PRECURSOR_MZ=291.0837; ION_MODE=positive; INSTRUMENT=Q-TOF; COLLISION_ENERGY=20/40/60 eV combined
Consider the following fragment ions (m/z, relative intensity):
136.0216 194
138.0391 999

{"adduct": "[M+H]+", "candidate_formulas": "C11H18N2O3S2 (+1.9 ppm), C13H17Cl2FN2 (+3.9 ppm), C11H18F4S2 (-7.5 ppm); 50 CHNOPSFCl formulas within 10 ppm", "formula": "C11H18N2O3S2", "rdbe": "4", "smiles": "COC(C)CS(=O)(=O)NC(c1nccs1)C1CC1"}
